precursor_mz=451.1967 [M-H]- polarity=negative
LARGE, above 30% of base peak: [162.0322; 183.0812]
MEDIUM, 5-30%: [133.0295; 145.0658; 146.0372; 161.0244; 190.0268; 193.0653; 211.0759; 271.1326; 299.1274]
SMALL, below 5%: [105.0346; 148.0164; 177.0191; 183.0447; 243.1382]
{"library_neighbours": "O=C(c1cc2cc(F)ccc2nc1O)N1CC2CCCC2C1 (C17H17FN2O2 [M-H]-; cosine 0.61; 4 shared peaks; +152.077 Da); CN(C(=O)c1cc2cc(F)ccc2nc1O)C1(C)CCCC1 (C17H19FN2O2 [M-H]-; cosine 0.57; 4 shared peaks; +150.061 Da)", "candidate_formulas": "C23H32O9 (-1.5 ppm), C27H33ClN2S (-2.9 ppm), C16H32N6O7S (-3.0 ppm), C20H33FO10 (-4.0 ppm), C23H36Cl2F2O2 (-4.6 ppm); 94 CHNOPSFCl formulas within 5 ppm", "formula": "C23H32O9", "class": "Carbohydrates and carbohydrate conjugates", "np_class": "Polyketides / Aromatic polyketides", "smiles": "c1(O)cc(CCC=CC=CCCC)c(C(=O)OC)c(O)c1C1OC(CO)C(O)C(O)C1O", "main_family": "Trichocomaceae", "instrument": "Orbitrap ID-X", "collision_energy": "NCE 60"}
